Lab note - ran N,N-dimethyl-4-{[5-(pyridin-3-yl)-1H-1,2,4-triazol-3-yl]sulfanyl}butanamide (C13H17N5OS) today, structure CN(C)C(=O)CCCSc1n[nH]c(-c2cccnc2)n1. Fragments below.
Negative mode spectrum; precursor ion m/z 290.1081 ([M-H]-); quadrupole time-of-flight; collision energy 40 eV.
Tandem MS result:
120.999 (107)
145.051 (230)
148.010 (451)
176.016 (256)
177.024 (999)
